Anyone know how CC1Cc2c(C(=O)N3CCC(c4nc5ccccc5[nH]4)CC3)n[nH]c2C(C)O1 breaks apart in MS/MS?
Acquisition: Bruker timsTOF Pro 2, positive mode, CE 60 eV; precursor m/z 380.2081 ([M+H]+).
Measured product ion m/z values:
productMz=77.0395; height=0.04; annotation=C6H5+ / productMz=80.0502; height=0.03; annotation=C5H6N+ / productMz=82.0655; height=0.04; annotation=C5H8N+ / productMz=107.0610; height=0.05; annotation=C6H7N2+ / productMz=119.0612; height=0.09; annotation=C7H7N2+ / productMz=135.0563; height=1.00; annotation=C7H7N2O+ / productMz=157.0766; height=0.02; annotation=C10H9N2+ / productMz=159.0928; height=0.03; annotation=C10H11N2+ / productMz=169.0771; height=0.02; annotation=C11H9N2+ / productMz=170.0845; height=0.03; annotation=C11H10N2+ / productMz=179.0826; height=0.30; annotation=C9H11N2O2+ / productMz=185.1084; height=0.27; annotation=C12H13N2+ / productMz=200.1190; height=0.09; annotation=C12H14N3+ / productMz=202.1350; height=0.20; annotation=C12H16N3+
CCS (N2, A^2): 194.4
